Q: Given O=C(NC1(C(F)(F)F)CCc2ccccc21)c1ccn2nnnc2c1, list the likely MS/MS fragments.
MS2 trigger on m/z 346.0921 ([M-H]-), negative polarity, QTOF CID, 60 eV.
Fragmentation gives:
mz,intensity,formula
68.997,19,CF3-
89.015,37,
90.023,11,
91.031,100,
106.017,5,
116.024,3,
128.049,4,C9H6N-
132.020,3,C6H2N3O-
140.049,2,C10H6N-
206.060,3,
